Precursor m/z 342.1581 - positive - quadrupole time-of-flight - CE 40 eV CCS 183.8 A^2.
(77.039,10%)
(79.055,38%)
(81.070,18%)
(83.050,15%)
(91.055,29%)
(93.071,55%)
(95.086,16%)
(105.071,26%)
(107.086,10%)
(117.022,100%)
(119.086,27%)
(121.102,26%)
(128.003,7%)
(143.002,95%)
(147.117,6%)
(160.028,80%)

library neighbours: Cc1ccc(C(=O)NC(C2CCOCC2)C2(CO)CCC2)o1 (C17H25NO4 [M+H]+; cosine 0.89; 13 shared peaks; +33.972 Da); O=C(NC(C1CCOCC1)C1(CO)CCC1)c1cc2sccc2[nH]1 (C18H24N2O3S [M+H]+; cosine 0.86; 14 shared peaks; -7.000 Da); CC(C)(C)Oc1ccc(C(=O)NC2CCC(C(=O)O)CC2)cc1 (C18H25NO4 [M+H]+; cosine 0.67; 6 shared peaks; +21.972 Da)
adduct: [M+H]+
neutral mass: 341.1506
candidate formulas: C16H24ClN3O3 (+0.6 ppm), C13H25ClFN3O4 (-2.8 ppm), C14H20F5N3O (-5.4 ppm), C11H21F6N3O2 (-8.7 ppm); 45 CHNOPSFCl formulas within 10 ppm
formula: C16H24ClN3O3
rdbe: 6
smiles: Cn1ncc(Cl)c1C(=O)NC(C1CCOCC1)C1(CO)CCC1
name: 4-chloro-N-{[1-(hydroxymethyl)cyclobutyl](oxan-4-yl)methyl}-1-methyl-1H-pyrazole-5-carboxamide
